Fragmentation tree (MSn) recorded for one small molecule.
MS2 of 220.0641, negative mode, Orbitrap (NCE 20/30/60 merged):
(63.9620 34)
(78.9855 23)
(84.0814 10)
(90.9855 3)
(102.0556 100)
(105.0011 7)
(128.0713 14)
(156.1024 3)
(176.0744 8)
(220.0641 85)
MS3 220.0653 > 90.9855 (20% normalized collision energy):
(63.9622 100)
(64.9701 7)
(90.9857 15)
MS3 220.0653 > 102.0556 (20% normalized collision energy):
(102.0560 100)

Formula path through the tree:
C8H14NO4S- -(C6H11NO2)-> C2H3O2S-
C8H14NO4S- -(C4H6O2S)-> C4H8NO2-
1. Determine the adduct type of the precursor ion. [M-H]-
2. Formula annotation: C8H15NO4S
3. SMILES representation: CC(C)(C(=O)O)N1CCS(=O)(=O)CC1
